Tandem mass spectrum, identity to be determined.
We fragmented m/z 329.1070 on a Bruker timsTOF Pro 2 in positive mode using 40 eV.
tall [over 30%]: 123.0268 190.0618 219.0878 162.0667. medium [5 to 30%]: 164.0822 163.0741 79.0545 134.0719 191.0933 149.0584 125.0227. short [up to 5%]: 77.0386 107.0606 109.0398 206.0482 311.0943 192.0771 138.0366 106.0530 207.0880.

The [M+H]+ assignment implies a neutral mass of 329.1070 - 1.0073 = 328.0997 Da.
Even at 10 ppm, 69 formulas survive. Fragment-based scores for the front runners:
C8H18ClFN8OS +0.1 ppm, 81%
C16H16N4O2S +1.0 ppm, 98%
C13H17FN4O3S -2.5 ppm, 98%
C11H16F4N4OS +5.0 ppm, 87%
C9H13FN10OS +5.7 ppm, 98%
Tie-break: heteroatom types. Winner C16H16N4O2S (+1.0 ppm, RDBE 11); runner-up C13H17FN4O3S needs more element kinds.
MS2 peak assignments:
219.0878 C10H11N4O2+, loss of C6H6S
190.0618 C9H8N3O2+, loss of C7H9NS
164.0822 C8H10N3O+, loss of C8H7NOS
162.0667 C8H8N3O+, loss of C8H9NOS
123.0268 C7H7S+, loss of C9H10N4O2
Correct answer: Cc1cc(C(=O)N2CCc3sccc3C2)c2c(=O)[nH]n(C)c2n1 with formula C16H16N4O2S
